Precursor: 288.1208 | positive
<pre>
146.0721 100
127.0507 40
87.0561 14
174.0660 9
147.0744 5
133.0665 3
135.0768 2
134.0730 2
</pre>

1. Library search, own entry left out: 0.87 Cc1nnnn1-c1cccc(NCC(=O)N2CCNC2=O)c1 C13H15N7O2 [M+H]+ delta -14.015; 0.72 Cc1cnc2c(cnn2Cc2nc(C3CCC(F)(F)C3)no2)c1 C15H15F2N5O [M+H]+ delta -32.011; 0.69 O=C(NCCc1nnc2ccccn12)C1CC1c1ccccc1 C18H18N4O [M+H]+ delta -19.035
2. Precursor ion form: [M+H]+
3. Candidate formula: C12H13N7O2
4. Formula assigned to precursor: C12H14N7O2+
5. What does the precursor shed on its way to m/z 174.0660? C3H6N4O
6. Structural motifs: amide; imide; aniline nitrogen; urea; benzene ring
7. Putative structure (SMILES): O=C(CNc1cccc(-n2cnnn2)c1)N1CCNC1=O
8. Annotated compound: 1-(2-{[3-(1H-1,2,3,4-tetrazol-1-yl)phenyl]amino}acetyl)imidazolidin-2-one
9. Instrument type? Bruker timsTOF Pro 2
10. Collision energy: 20 eV
11. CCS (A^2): 167.3
